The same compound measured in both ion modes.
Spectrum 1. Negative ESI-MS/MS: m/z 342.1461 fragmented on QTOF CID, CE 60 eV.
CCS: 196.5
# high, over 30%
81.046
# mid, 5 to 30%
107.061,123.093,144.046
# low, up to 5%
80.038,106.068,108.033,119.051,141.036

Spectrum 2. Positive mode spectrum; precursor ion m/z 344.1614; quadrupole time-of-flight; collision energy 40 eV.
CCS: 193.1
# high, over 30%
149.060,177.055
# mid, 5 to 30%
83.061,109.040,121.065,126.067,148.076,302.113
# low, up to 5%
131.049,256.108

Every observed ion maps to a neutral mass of 343.1534 from 342.1461 as [M-H]-; 343.1541 from 344.1614 as [M+H]+.
FORMULA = C18H21N3O4
FRAGMENTS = from the [M-H]- precursor, 144.046 C9H6NO-; 123.093 C7H11N2-; 107.061 C6H7N2-; 81.046 C4H5N2-; 80.038 C4H4N2-
SMILES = Cc1c(C(=O)NC(C(=O)O)c2ccc3c(c2)CCO3)cnn1C(C)C
